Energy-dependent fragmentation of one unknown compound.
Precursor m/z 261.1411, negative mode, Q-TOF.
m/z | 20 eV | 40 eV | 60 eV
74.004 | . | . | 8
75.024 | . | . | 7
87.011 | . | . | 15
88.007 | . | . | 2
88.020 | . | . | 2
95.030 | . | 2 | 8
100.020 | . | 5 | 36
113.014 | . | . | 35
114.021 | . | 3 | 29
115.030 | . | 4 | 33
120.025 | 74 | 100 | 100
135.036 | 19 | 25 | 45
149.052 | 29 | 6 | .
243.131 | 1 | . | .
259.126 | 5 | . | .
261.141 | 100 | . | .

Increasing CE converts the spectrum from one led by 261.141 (C15H18FN2O-) to one led by 120.025 (C7H3FN-).
Anyone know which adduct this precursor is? [M-H]-
For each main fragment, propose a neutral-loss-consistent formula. 149.052 C8H6FN2-; 135.036 C7H4FN2-; 120.025 C7H3FN-; 115.030 C7H3N2-; 114.021 C7H2N2-; 113.014 C7HN2-; 100.020 C7H2N-; 87.011 C6HN-
So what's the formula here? C15H19FN2O
Suggested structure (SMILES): N#Cc1c(F)cccc1NCC(O)C1CCCCC1
